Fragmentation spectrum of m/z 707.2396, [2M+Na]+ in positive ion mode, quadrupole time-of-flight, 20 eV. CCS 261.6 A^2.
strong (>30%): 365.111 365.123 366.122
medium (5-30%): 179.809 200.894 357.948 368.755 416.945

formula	C18H19ClN4O
